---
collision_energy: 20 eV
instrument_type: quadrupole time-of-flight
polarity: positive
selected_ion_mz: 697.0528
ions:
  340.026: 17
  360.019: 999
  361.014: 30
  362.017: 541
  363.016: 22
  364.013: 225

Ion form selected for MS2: [2M+Na]+. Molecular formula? C13H17Cl2NO3S.
